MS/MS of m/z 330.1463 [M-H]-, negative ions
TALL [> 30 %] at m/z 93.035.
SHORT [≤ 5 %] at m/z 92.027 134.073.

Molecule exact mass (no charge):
331.1532
What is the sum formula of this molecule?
C17H21N3O4
Exercise: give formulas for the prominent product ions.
93.035 C6H5O-
Please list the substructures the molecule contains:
carboxylic acid; tertiary amine; benzene ring; morpholine; pyrazole
Structure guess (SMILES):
Cn1cc(C2CN(CCOc3cccc(C(=O)O)c3)CCO2)cn1
Instrument:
Bruker timsTOF Pro 2
CE:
40 eV
Collision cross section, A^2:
179.5
